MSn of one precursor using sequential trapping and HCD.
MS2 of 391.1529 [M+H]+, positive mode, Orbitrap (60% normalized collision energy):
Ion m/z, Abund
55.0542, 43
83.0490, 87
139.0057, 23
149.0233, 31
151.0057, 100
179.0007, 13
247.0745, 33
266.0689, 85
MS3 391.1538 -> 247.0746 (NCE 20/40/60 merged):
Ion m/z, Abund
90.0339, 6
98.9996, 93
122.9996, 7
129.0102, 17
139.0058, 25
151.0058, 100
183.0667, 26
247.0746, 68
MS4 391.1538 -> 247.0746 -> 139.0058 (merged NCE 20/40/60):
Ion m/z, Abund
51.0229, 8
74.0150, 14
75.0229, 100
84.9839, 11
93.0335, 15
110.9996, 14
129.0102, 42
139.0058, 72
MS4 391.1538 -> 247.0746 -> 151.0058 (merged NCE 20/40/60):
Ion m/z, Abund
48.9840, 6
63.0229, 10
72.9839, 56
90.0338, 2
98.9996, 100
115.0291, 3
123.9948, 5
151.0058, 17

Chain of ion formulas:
C19H24ClN4O3+ -(C7H12O3)-> C12H12ClN4+
Formula	C19H23ClN4O3
Smiles	Clc1ccccc1-n1nc(C(=O)N2CCOCC23CCOC3)nc1CCC
